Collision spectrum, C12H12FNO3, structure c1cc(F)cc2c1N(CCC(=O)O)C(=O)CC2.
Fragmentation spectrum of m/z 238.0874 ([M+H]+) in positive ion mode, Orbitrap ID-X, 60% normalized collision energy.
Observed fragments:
55.0176:450 "C3H3O+" | 103.0540:111 "C8H7+" | 123.0602:62 "C8H8F+" | 124.0555:119 "C7H7FN+" | 130.0649:299 "C9H8N+" | 133.0447:48 "C9H6F+" | 135.0476:266 "C8H6FN+" | 138.0712:20 "C8H9FN+" | 148.0555:80 "C9H7FN+" | 150.0712:1000 "C9H9FN+" | 166.0662:339 "C9H9FNO+"
